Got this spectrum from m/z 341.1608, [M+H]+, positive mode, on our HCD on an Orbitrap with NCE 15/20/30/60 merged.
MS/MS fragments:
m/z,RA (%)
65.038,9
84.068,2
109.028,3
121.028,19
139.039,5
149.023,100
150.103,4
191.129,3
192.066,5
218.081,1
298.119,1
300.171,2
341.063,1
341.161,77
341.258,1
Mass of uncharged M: 340.1535. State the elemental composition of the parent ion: C18H21N4O3+. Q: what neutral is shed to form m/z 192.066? C8H11N3. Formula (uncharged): C18H20N4O3. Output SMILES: Cc1cnc(CN2CCN(C(=O)c3ccc4c(c3)OCO4)CC2)nc1.
